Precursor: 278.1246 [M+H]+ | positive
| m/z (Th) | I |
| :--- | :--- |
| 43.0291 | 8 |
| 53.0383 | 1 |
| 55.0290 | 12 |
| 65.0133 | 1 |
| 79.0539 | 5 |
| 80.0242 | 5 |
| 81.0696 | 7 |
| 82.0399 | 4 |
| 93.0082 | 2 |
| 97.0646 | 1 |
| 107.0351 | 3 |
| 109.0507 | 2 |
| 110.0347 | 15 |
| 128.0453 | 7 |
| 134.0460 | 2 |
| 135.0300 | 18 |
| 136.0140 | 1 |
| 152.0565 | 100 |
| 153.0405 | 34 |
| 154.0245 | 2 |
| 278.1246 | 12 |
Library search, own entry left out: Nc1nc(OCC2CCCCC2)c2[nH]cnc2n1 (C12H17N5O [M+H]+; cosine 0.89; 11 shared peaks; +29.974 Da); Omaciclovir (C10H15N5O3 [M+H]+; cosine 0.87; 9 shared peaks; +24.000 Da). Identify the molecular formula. C12H15N5O3. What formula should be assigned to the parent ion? C12H16N5O3+. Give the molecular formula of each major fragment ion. 152.0565 C5H6N5O+; 135.0300 C5H3N4O+; 81.0696 C6H9+; 79.0539 C6H7+. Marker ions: 152.0565 = protonated guanine. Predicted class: Nucleosides, nucleotides, and analogues > Nucleoside and nucleotide analogues. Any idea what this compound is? Entecavir. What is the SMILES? C=C1C(CO)C(O)CC1n1cnc2c(=O)nc(N)[nH]c21. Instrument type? Orbitrap ID-X, MSn scans merged into one pseudo-MS2. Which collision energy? stepped or merged NCE 20/30/40/60.
